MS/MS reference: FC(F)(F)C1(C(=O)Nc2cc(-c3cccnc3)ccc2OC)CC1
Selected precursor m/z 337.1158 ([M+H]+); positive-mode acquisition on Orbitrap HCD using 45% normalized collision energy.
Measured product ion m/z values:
Mass = 337.116,322.093,317.110,305.090,297.104,253.097,236.095,227.082,213.066,196.076,186.079,186.036
Intensity = 394,141,165,60,46,84,72,57,1000,53,169,106
annotation = C17H16F3N2O2+,C16H13F3N2O2+,C17H15F2N2O2+,C16H12F3N2O+,C17H14FN2O2+,C15H13N2O2+,C15H12N2O+,C13H11N2O2+,C12H9N2O2+,-,C11H10N2O+,-
